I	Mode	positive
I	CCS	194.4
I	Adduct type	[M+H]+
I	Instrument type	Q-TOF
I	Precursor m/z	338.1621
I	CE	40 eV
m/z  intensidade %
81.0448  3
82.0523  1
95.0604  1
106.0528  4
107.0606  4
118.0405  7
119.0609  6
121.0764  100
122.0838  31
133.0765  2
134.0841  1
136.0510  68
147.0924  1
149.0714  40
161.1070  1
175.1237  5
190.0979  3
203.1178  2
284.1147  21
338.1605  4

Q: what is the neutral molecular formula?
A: C18H19N5O2
Q: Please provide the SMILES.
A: c1cn2c(n1)CCCC2c1nc(-c2ccc(OCC3CC3)nc2)no1
